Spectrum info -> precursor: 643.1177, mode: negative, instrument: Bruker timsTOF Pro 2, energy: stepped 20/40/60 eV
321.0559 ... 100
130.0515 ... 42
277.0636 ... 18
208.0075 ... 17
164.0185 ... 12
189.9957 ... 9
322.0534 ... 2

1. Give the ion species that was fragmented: [2M-H]-
2. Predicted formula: C14H14N2O5S
3. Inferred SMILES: O=C(O)C1COCCN1C(=O)Cc1coc(-c2cccs2)n1
